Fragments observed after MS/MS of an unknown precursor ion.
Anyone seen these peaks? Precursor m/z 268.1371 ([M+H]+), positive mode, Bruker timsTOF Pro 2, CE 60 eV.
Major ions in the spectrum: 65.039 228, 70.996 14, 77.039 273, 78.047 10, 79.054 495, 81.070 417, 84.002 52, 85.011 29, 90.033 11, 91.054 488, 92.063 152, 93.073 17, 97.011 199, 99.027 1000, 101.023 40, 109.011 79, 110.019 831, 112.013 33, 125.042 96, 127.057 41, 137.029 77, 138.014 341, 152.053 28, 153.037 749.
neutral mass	267.1293
precursor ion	C14H22NO2S+
fragments	153.037 C8H9OS+; 110.019 C6H6S+; 99.027 C5H7S+; 81.070 C6H9+; 79.054 C6H7+
formula	C14H21NO2S
rdbe	5
groups	amide; alcohol; thiophene
smiles	CCc1sc(C(=O)NC2CCC(O)CC2)cc1C
